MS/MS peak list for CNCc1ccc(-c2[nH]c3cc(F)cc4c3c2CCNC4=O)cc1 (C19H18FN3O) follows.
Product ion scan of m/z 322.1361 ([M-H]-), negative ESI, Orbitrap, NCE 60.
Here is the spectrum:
[292.101,100] <C18H13FN2O->
[291.093,14] <C18H12FN2O->
[290.086,3] <C18H11FN2O->
[277.077,3] <C17H10FN2O->
[249.095,5] <C17H12FN->
[248.087,5] <C17H11FN->
[223.080,4] <C15H10FN->
[41.998,13] <CNO->
